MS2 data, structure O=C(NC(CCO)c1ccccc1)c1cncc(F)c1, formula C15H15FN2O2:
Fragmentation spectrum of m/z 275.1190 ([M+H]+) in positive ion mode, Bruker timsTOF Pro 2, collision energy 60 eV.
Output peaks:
strong (>30%): 98.0408
medium (5-30%): 71.0297 77.0392 78.0345 91.0550 96.0251 105.0706 141.0467
Ion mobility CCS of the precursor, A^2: 169.6
